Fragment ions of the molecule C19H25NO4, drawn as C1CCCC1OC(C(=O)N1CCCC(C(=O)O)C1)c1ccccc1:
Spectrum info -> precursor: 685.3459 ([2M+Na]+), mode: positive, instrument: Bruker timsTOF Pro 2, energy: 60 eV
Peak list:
[240.100,15]
[268.096,5]
[286.104,2]
[354.168,100]
CCS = 254.9
